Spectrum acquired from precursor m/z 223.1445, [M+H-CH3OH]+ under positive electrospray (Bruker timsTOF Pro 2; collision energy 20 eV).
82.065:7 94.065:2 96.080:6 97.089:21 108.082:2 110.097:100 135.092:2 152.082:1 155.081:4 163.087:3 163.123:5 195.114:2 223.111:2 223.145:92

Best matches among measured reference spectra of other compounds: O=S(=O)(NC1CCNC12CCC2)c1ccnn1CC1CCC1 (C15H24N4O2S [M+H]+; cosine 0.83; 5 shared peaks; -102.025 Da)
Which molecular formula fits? C13H22N2O3
Precursor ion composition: C12H19N2O2+
Interpreted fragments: 163.123 C10H15N2+; 155.081 C7H11N2O2+; 110.097 C7H12N+; 97.089 C6H11N+; 96.080 C6H10N+; 82.065 C5H8N+
In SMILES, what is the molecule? c1c(CN2CCCC(C)(OC)C2)noc1COC
What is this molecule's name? 3-methoxy-1-{[5-(methoxymethyl)-1,2-oxazol-3-yl]methyl}-3-methylpiperidine
